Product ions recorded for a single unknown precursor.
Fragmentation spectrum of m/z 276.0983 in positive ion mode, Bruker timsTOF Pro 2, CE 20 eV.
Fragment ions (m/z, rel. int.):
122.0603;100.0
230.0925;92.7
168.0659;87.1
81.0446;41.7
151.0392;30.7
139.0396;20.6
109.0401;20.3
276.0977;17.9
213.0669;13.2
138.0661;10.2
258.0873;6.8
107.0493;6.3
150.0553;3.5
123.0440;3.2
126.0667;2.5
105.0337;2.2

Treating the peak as [M+H]+ leaves a neutral of 276.0983 - 1.0073 = 275.0910 Da.
30 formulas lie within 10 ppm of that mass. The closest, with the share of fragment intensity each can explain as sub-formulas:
C6H19ClN5O3P -1.4 ppm, 83%
C13H13N3O4 +1.5 ppm, 100%
C10H14FN3O5 -2.6 ppm, 100%
C11H18NO5P -4.5 ppm, 84%
C8H14ClN7O2 +4.6 ppm, 100%
Parsimony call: C13H13N3O4 (+1.5 ppm, RDBE 9) beats C10H14FN3O5, which covers the fragments equally but needs more heteroatom kinds.
Peak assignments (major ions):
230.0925 C12H12N3O2+, loss of formic acid (or H2O + CO) (CH2O2)
168.0659 C8H10NO3+, loss of C5H4N2O
151.0392 C8H7O3+, loss of C5H7N3O
122.0603 C7H8NO+, loss of C6H6N2O3
81.0446 C4H5N2+, loss of C9H9NO4
Substructure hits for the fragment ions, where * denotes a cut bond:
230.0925 *C1c2ccoc2CCN1C(=O)Cc1ccn[nH]1
168.0659 *N1CCc2occc2C1C(=O)O
151.0392 *CCc1occc1C(*)C(=O)O
122.0603 *C1c2ccoc2CCN1*
Structure: O=C(O)C1c2ccoc2CCN1C(=O)Cc1ccn[nH]1 (C13H13N3O4).
